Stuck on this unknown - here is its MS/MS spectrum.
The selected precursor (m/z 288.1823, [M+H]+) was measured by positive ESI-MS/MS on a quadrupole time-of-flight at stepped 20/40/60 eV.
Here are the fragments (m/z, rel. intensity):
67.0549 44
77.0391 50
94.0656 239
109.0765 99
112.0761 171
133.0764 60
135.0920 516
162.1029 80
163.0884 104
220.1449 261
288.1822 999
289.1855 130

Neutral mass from [M+H]+: 288.1823 - 1.0073 = 287.1750 Da.
Accurate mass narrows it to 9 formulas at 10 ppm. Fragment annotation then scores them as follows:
C7H23ClFN9 +0.4 ppm, 29%
C15H21N5O +1.4 ppm, 84%
C12H22FN5O2 -2.5 ppm, 67%
C13H26N3O2P -4.3 ppm, 67%
C14H26ClN3O -4.9 ppm, 35%
Formula C15H21N5O matches the most product ion signal (+1.4 ppm, 8 rings plus double bonds).
With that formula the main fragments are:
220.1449 C12H18N3O+, loss of C3H4N2
163.0884 C9H11N2O+, loss of C6H11N3
135.0920 C8H11N2+, loss of C7H11N3O
112.0761 C6H10NO+, loss of C9H12N4
94.0656 C6H8N+, loss of C9H14N4O
All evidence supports C15H21N5O with the connectivity C1CC(C(=O)NC(C)Cn2cccn2)Cc2nc(C)[nH]c21.
